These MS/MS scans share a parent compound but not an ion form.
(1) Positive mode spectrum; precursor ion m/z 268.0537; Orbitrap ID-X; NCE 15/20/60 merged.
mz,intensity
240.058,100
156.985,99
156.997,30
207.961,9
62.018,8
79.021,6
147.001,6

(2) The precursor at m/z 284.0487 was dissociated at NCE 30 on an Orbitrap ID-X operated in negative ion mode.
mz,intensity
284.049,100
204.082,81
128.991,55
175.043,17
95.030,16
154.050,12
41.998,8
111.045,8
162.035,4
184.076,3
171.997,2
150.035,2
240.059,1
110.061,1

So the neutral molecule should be 285.0570 from 268.0537 as [M+H-H2O]+, 285.0560 from 284.0487 as [M-H]-.
- Which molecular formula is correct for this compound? C13H13ClFNO3
- Which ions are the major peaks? from the [M+H-H2O]+ precursor, 240.058 C12H12ClFNO+; 156.985 C7H3ClFO+
- Annotated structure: O=C(NC1(C(=O)O)CCCC1)c1cccc(F)c1Cl
